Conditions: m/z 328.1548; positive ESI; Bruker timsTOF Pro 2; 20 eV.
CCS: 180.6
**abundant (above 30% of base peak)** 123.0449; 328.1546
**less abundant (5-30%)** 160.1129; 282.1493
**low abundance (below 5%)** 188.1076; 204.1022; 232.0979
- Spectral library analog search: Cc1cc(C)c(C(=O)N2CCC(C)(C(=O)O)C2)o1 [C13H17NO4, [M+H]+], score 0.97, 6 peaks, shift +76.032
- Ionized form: [M+H]+
- What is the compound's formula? C19H21NO4
- formula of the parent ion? C19H22NO4+
- Predicted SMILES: Cc1cc(C(=O)N2CCC(C(=O)O)(c3ccccc3)CC2)c(C)o1
